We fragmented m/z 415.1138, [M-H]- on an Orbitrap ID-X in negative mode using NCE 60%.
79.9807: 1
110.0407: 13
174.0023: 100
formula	C21H21FN2O4S
smiles	O=C(O)CCn1c2c(c3ccccc31)CC(NS(=O)(=O)c1ccc(F)cc1)CC2
name	Ramatroban
